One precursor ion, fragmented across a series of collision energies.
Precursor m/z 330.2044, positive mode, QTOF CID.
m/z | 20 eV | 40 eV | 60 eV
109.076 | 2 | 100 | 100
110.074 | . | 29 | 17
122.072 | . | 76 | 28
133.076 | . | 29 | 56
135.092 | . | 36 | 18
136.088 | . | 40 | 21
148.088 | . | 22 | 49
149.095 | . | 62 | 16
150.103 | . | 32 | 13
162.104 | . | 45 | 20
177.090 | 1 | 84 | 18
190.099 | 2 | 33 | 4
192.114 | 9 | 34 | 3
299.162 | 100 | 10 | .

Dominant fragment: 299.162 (C15H19N6O+) at low energy, 109.076 (C6H9N2+) at high energy.
1. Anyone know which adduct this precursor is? [M+H]+
2. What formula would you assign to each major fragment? 299.162 C15H19N6O+, 192.114 C10H14N3O+, 190.099 C10H12N3O+, 162.104 C9H12N3+, 150.103 C8H12N3+, 148.088 C8H10N3+, 136.088 C7H10N3+, 135.092 C8H11N2+
3. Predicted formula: C16H23N7O
4. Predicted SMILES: c1(C2C(NCc3nc(C4CC4)n[nH]3)CC(=O)N2C)cnn(C)c1C
